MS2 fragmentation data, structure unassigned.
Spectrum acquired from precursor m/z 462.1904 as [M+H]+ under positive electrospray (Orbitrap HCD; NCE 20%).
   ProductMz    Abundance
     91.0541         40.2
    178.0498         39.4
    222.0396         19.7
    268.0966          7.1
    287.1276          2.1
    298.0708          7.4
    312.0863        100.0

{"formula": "C27H27NO6", "smiles": "CCCCOc1ccccc1C1C(C(=O)OCc2ccccc2)=C(N)Oc2cc(C)oc(=O)c21", "name": "benzyl 2-amino-4-(2-butoxyphenyl)-7-methyl-5-oxo-4H,5H-pyrano[4,3-b]pyran-3-carboxylate"}
